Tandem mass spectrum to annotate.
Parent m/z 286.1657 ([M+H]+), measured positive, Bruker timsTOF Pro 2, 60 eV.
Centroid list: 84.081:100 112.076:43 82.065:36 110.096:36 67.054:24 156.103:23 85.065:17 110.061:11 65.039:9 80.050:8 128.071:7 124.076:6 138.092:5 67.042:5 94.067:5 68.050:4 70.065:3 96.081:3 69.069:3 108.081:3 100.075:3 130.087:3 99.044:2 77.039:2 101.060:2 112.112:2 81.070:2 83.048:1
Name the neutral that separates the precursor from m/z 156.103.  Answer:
C6H10O3
Neutral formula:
C14H23NO5
Which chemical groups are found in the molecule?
carboxylic acid, amide, piperidine
What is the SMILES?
CC(OCC1CCCO1)C(=O)N1CCCC(C(=O)O)C1
